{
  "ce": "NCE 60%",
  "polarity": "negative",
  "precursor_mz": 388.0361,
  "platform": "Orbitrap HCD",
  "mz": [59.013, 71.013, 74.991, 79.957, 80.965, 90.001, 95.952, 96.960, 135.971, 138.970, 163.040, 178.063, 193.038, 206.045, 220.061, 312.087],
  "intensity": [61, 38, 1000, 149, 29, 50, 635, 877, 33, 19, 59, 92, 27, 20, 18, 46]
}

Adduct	[M-H]-
Neutral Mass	389.0450
Precursor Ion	C11H18NO10S2-
Fragments	96.960 HO4S-, 95.952 O4S-, 79.957 O3S-, 74.991 C2H3OS-, 59.013 C2H3O2-
Diagnostic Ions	96.960 = hydrogen sulfate; 79.957 = SO3 radical anion
Formula	C11H19NO10S2
Rdbe	3
Class	Organic oxygen compounds / Organooxygen compounds
Np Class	Amino acids and Peptides; Amino acid glycosides; Glucosinolates
Groups	alcohol; thioether
Smiles	C=CC(O)CC(=NOS(=O)(=O)O)SC1OC(CO)C(O)C(O)C1O
Name	Progoitrin
Reported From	Brassica napus, Brassica oleracea, Brassica rapa and others
